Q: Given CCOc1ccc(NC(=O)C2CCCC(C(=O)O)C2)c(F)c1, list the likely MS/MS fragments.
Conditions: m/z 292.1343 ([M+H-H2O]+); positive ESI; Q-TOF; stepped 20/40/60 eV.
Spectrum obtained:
79.053 (3) "C6H7+" | 81.070 (10) "C6H9+" | 83.085 (4) "C6H11+" |
99.024 (15) | 126.035 (100) "C6H5FNO+" | 154.067 (39) "C8H9FNO+" |
182.061 (12) "C9H9FNO2+" | 264.140 (66) "C15H19FNO2+" | 292.134 (46) "C16H19FNO3+"
